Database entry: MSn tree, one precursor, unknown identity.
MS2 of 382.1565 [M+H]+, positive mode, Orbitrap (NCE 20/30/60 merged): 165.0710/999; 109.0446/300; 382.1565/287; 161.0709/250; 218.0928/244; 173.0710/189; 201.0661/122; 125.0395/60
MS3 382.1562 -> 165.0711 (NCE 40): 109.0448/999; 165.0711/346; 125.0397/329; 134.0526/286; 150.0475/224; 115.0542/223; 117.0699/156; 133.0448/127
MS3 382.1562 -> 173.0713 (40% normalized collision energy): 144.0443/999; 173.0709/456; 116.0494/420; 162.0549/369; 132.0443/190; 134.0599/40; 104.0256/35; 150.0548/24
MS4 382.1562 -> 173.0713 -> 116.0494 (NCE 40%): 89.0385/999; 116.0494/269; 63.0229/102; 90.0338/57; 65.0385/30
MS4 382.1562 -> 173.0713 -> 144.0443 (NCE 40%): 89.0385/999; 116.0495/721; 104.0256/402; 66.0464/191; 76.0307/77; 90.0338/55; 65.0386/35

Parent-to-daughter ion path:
C21H21FN3O3+ -(C11H11N3O2)-> C10H10FO+
C21H21FN3O3+ -(C11H12FNO2)-> C10H9N2O+ -(C2H3NO)-> C8H6N+
C21H21FN3O3+ -(C11H12FNO2)-> C10H9N2O+ -(CH3N)-> C9H6NO+
Question: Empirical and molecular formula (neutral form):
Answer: C21H20FN3O3
Question: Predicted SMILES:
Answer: C(C(=O)NC1CCc2cc(F)c(OC)cc21)n1c(C)nc2ccccc2c1=O
